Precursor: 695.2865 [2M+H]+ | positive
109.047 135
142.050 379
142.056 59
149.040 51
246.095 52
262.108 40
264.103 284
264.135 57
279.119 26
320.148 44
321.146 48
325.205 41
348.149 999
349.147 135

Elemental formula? C16H18FN5O3
Q: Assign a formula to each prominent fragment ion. 264.103 C14H15FNO3+; 142.050 C6H8NO3+
What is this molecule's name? 1-[3-(4-fluorophenyl)-2-(5-methyl-1H-1,2,3,4-tetrazol-1-yl)propanoyl]pyrrolidine-3-carboxylic acid
Structure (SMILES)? Cc1nnnn1C(Cc1ccc(F)cc1)C(=O)N1CCC(C(=O)O)C1
MS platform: Bruker timsTOF Pro 2
Which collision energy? 20/40/60 eV combined
